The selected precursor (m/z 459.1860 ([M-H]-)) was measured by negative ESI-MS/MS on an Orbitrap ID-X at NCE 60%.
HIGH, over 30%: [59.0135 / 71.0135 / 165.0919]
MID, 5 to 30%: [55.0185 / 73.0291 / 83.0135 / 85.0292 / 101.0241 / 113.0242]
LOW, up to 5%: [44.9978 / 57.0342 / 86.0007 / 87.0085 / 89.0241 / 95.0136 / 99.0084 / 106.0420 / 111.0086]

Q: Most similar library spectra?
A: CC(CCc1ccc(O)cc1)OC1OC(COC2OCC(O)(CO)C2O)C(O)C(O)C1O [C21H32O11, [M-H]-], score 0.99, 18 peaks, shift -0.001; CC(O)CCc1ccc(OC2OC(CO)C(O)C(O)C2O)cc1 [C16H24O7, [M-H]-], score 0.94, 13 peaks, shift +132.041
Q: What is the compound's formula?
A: C21H32O11
Q: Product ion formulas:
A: 165.0919 C10H13O2-, 101.0241 C4H5O3-, 85.0292 C4H5O2-, 71.0135 C3H3O2-, 59.0135 C2H3O2-
Q: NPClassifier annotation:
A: Shikimates and Phenylpropanoids / Phenylethanoids (C6-C2) / Phenylethanoids
Q: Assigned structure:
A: CC(CCc1ccc(O)cc1)OC1OC(COC2OC(CO)C(O)C2O)C(O)C(O)C1O
Q: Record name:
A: 6''-Arabinosylrhododendrin
